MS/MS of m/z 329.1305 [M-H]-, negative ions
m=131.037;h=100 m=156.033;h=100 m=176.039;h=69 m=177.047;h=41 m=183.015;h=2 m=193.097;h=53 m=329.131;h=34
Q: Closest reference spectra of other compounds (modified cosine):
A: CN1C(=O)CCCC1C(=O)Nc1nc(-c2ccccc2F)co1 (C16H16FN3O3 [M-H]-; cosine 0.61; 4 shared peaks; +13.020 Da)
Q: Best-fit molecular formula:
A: C18H19FN2O3
Q: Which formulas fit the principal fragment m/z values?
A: 193.097 C10H13N2O2-; 176.039 C9H5FN2O-; 156.033 C9H4N2O-
Q: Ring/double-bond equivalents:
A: 10
Q: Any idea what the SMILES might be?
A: O=C(Nc1cc(-c2ccccc2F)on1)C1CC1C1CCOCC1
Q: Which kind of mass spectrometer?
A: Bruker timsTOF Pro 2
Q: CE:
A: 40 eV
Q: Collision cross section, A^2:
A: 187.7
